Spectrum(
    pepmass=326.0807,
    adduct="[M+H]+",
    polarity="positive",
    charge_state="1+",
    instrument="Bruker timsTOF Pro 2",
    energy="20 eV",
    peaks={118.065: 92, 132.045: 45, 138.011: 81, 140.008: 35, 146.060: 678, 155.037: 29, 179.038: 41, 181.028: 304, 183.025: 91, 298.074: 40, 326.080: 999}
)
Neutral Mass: 325.0730
Formula: C16H12ClN5O
Smiles: N#Cc1cccc(OCCn2nnc(-c3ccc(Cl)cc3)n2)c1
